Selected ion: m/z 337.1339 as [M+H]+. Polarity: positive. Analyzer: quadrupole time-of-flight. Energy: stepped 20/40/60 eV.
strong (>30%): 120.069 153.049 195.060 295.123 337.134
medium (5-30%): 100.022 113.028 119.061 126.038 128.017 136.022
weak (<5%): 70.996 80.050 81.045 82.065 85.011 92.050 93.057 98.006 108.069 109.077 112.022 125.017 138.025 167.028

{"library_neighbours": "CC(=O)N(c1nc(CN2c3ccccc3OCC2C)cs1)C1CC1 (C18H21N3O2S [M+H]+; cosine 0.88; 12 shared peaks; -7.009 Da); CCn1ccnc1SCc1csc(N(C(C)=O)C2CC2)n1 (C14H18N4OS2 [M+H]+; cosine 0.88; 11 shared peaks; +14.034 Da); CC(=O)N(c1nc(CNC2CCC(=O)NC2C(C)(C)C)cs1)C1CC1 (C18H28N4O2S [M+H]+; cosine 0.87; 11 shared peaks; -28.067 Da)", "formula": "C15H20N4O3S", "fragments": "295.123 C13H19N4O2S+, 195.060 C9H11N2OS+, 153.049 C7H9N2S+", "smiles": "CC(=O)N(c1nc(Cn2c(C(C)(C)C)noc2=O)cs1)C1CC1"}
